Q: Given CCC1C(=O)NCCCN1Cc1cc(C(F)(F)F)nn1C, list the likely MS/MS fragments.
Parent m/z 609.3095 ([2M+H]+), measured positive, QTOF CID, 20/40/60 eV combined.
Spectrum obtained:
305.1587:100[C13H20F3N4O+] 234.1212:98[C10H15F3N3+] 277.1639:81[C12H20F3N4+] 214.1137:5[C10H14F2N3+]
